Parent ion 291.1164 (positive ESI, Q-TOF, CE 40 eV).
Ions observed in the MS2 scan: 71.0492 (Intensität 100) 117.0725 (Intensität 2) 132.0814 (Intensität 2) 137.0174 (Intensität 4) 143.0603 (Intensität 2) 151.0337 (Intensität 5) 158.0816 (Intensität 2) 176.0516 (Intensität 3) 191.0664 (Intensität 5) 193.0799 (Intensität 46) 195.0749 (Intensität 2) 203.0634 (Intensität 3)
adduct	[M+H]+
fragments	193.0799 C10H13N2S+; 191.0664 C10H11N2S+; 151.0337 C7H7N2S+; 137.0174 C6H5N2S+; 71.0492 C4H7O+
formula	C15H18N2O2S
groups	amide; nitrile; thiophene
smiles	CC1CCc2c(sc(NC(=O)C3CCCO3)c2C#N)C1
